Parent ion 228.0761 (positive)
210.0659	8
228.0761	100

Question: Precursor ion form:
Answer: [M+H]+
Question: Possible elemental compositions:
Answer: C9H13ClF3N (-0.2 ppm), C7H10ClN7 (+0.9 ppm), C7H9F4N3O (+2.9 ppm), C12H9N3O2 (-2.9 ppm)
Question: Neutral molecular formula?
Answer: C12H9N3O2
Question: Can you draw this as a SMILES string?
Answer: N#Cc1cccc(-n2nc(C(=O)O)cc2C)c1
Question: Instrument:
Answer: Orbitrap ID-X
Question: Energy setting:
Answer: 20% (normalized)
